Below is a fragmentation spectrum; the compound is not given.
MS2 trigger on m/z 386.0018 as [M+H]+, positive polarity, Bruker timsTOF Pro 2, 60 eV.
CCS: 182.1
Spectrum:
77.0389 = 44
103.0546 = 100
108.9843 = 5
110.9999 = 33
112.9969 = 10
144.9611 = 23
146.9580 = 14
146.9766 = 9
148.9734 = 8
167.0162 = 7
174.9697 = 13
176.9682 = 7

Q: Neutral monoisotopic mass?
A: 384.9942
Q: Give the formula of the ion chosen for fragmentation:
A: C16H14Cl2NO4S+
Q: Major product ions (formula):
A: 110.9999 C6H4Cl+; 103.0546 C8H7+; 77.0389 C6H5+
Q: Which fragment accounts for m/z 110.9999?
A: C6H4Cl+
Q: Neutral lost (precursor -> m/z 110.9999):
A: C10H10ClNO4S
Q: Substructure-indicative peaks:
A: 77.0389 = phenyl
Q: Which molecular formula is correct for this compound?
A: C16H13Cl2NO4S
Q: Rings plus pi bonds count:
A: 10
Q: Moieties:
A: amide, benzene ring, aryl chloride
Q: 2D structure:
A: N(C(=O)COc1ccc(Cl)cc1Cl)C1CS(=O)(=O)c2ccccc21
